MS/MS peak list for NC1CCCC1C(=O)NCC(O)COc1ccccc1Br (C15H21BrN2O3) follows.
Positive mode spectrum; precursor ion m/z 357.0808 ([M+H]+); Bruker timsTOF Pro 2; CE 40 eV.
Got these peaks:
5-30%: m/z 67.056 [C5H7+], 69.072 [C5H9+], 70.067 [C4H8N+], 74.061 [C3H8NO+], 84.081 [C5H10N+], 95.050 [C6H7O+], 132.058 [C9H8O+], 184.960 [C7H6BrO+]
30-100%: m/z 112.077 [C6H10NO+], 131.049 [C9H7O+], 210.976 [C9H8BrO+], 246.013 [C9H13BrNO2+]
Collision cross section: 172.4
